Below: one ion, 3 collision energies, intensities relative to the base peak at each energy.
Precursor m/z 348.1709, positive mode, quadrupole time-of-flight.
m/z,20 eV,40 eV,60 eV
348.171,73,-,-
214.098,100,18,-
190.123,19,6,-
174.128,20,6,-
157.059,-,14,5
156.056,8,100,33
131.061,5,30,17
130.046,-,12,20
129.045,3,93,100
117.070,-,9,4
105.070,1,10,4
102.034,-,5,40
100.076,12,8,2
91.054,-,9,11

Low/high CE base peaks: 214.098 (C12H12N3O+) / 129.045 (C8H5N2+).
{"adduct": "[M+H]+", "fragments": "214.098 C12H12N3O+, 190.123 C12H16NO+, 174.128 C12H16N+, 156.056 C9H6N3+, 131.061 C8H7N2+, 129.045 C8H5N2+, 100.076 C5H10NO+, 91.054 C7H7+", "formula": "C21H21N3O2", "smiles": "CC1COC(c2ccccc2)C(C)N1C(=O)c1cnc2ccccc2n1"}
